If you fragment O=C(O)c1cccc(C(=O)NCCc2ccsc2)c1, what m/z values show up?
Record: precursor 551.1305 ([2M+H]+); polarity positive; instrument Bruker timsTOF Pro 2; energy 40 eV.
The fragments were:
149.023  100 <C8H5O3+>, 276.069  61 <C14H14NO3S+>, 111.026  28 <C6H7S+>, 166.050  14 <C8H8NO3+>
